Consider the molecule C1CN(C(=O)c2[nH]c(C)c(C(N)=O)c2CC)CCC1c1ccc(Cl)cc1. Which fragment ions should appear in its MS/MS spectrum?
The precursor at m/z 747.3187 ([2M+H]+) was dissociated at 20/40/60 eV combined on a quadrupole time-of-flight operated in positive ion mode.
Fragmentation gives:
>30% | 374.1633 [C20H25ClN3O2+]
5-30% | 179.0820 [C9H11N2O2+] / 196.0892 [C11H15ClN+] / 222.0685 [C12H13ClNO+]
<5% | 135.0920 [C8H11N2+] / 136.0762 [C8H10NO+] / 162.0547 [C9H8NO2+] / 179.0628 [C11H12Cl+] / 240.0785 / 357.1366 [C20H22ClN2O2+]
